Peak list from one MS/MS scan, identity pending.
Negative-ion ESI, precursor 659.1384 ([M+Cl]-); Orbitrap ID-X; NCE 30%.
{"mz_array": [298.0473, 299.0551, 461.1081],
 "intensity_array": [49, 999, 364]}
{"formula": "C28H32O16", "smiles": "COc1cc(O)c2c(=O)c(OC3OC(CO)C(O)C(O)C3O)c(-c3ccc(OC4OC(CO)C(O)C(O)C4O)cc3)oc2c1", "name": "Complanatuside", "reported_from": "Astragalus complanatus, Anthyllis onobrychoides"}
